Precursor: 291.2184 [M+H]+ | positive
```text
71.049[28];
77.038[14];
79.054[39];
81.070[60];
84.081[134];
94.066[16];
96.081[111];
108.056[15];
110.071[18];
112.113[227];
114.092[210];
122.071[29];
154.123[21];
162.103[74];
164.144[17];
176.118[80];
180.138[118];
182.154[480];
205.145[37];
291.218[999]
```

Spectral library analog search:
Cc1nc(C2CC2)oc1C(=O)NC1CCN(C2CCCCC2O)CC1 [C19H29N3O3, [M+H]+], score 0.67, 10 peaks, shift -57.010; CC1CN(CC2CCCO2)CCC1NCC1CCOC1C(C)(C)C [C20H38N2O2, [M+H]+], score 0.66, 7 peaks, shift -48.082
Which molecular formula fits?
C16H26N4O
Parent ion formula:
C16H27N4O+
Are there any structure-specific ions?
84.081 = tetrahydropyridinium (piperidine type)
Elucidated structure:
CN(c1cccnn1)C1CCN(CCC2(O)CCC2)CC1
Instrument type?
Bruker timsTOF Pro 2
Energy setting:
stepped 20/40/60 eV
Collision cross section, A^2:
165.8
